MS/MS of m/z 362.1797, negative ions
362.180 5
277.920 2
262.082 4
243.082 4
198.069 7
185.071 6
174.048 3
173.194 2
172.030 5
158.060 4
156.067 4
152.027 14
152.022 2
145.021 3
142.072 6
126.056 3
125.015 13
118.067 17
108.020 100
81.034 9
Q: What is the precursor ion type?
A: [M-H]-
Q: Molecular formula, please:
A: C18H23F2N5O
Q: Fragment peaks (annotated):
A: 198.069 C11H8N3O-; 152.027 C6H3FN3O-; 108.020 C4H2N3O-
Q: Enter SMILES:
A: CN1CCN(C(C(=O)Nc2cnn(CC(F)F)c2)c2ccccc2)CC1
Q: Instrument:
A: Bruker timsTOF Pro 2
Q: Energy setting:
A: 40 eV
Q: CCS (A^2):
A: 194.0
